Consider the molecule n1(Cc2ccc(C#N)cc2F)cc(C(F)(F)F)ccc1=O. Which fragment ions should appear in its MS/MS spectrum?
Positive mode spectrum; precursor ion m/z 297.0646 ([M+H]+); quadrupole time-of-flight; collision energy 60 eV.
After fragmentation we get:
(83.030 5%), (107.030 100%), (108.024 13%), (114.033 4%), (134.041 77%)
